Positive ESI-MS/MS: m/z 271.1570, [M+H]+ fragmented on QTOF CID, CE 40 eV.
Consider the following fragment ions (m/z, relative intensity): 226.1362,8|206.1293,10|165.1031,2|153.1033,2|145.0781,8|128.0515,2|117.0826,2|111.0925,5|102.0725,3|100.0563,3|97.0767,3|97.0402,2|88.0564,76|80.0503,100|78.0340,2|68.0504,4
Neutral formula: C12H19FN4O2
Structure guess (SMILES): C(#N)CCN(CC)C(=O)CN1CC(F)CC1C(N)=O
